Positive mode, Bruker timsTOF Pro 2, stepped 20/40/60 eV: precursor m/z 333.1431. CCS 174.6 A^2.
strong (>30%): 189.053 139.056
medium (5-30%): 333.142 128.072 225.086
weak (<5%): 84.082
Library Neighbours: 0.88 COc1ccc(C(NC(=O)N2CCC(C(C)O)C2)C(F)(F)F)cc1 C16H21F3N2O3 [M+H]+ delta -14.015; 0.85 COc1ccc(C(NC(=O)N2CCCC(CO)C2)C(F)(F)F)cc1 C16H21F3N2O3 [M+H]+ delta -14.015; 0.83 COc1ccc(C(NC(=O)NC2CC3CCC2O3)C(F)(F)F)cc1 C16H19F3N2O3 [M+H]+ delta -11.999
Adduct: [M+H]+
Formula: C15H19F3N2O3
Precursor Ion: C15H20F3N2O3+
Fragments: 225.086 C8H12F3N2O2+; 189.053 C9H8F3O+; 128.072 C6H10NO2+; 84.082 C5H10N+
Smiles: CCC1(O)CN(C(=O)NC(c2ccc(OC)cc2)C(F)(F)F)C1
Name: 3-ethyl-3-hydroxy-N-[2,2,2-trifluoro-1-(4-methoxyphenyl)ethyl]azetidine-1-carboxamide
